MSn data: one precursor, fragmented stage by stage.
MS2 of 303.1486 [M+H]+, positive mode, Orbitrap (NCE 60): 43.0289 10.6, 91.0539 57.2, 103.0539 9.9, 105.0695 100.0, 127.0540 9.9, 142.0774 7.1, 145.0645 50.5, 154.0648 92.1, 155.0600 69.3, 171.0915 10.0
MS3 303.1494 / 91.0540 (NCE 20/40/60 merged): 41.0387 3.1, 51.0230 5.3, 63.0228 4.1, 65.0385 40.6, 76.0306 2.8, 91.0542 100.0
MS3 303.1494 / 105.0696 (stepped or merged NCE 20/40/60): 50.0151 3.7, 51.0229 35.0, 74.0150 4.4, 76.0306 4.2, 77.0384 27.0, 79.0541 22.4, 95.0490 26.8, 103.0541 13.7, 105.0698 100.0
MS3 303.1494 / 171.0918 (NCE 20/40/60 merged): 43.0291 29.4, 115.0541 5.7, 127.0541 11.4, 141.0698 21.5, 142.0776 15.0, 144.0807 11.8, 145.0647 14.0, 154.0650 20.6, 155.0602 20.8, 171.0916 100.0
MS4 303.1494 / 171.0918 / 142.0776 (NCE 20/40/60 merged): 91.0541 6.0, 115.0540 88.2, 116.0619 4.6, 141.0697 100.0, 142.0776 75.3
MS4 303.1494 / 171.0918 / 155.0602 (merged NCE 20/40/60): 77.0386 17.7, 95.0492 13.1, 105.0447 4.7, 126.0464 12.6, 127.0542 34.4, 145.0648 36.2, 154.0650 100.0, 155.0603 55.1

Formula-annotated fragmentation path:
C20H19N2O+, minus C13H12N2O gives C7H7+
C20H19N2O+, minus C12H10N2O gives C8H9+
C20H19N2O+, minus C9H8O gives C11H11N2+, minus HN2 gives C11H10+
C20H19N2O+, minus C9H8O gives C11H11N2+, minus CH4 gives C10H7N2+
Empirical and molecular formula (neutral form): C20H18N2O
Please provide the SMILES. O=C(CCc1ccccc1)NN=Cc1cccc2ccccc12
Molecule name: N'-(1-naphthylmethylene)-3-phenylpropanohydrazide
